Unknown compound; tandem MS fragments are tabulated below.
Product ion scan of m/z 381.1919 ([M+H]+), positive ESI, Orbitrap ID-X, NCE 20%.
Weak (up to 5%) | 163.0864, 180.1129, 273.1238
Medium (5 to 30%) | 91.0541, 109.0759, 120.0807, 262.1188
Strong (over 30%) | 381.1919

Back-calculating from [M+H]+, 381.1919 - 1.0073 yields a neutral mass of 380.1846 Da.
My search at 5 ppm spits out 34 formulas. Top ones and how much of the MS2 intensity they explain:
C11H22F2N10O3 +0.5 ppm, 100%
C21H24N4O3 -0.6 ppm, 100%
C12H26FN8O3P -0.9 ppm, 100%
C14H24N10OS -2.4 ppm, 100%
C18H25FN4O4 -3.6 ppm, 100%
Parsimony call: C21H24N4O3 (-0.6 ppm, RDBE 12) beats C11H22F2N10O3, which covers the fragments equally but needs more heteroatom kinds.
My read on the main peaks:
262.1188 C13H16N3O3+, loss of C8H9N
120.0807 C8H10N+, loss of C13H15N3O3
109.0759 C6H9N2+, loss of C15H16N2O3
91.0541 C7H7+, loss of C14H18N4O3; benzyl/tropylium
Pieces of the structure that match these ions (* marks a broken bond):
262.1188 *C(=O)CC(*)C(=O)NCCC(=O)NCc1cccnc1
120.0807 *CN(*)Cc1ccccc1
109.0759 *NCc1cccnc1
91.0541 *Cc1ccccc1
Spectrum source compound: n1cccc(CNC(=O)CCNC(=O)C2CC(=O)N(Cc3ccccc3)C2)c1, C21H24N4O3.
